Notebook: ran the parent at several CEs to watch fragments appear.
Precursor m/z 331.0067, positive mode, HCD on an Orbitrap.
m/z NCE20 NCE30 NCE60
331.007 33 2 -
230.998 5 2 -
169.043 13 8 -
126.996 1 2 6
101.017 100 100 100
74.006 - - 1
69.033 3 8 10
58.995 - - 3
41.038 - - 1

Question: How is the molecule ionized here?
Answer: [M+H]+
Question: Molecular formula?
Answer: C13H12Cl2N2O2S
Question: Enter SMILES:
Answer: O=C(CCCOc1ccc(Cl)cc1Cl)Nc1nccs1
